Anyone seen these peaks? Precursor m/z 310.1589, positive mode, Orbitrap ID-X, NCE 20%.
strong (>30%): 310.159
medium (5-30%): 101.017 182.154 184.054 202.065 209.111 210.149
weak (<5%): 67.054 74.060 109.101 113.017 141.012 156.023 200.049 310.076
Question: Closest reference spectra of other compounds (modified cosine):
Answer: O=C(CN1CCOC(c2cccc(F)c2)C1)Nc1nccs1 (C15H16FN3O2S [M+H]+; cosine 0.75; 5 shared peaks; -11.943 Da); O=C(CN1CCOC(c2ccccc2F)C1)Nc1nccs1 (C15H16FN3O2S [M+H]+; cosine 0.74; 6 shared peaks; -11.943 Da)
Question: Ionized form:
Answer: [M+H]+
Question: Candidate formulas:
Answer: C15H20F5N (+0.1 ppm), C23H19N (-0.4 ppm), C15H23N3O2S (+1.7 ppm), C13H25FNO4P (+3.6 ppm), C13H28NO3PS (-3.6 ppm); 14 CHNOPSFCl formulas within 5 ppm
Question: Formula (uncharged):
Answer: C15H23N3O2S
Question: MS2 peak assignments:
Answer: 210.149 C12H20NO2+; 202.065 C7H12N3O2S+; 182.154 C11H20NO+
Question: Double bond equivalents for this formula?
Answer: 6
Question: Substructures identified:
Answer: amide, tertiary amine, morpholine, thiazole
Question: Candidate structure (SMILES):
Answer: O=C(CN1CCOC2(CCCCCC2)C1)Nc1nccs1
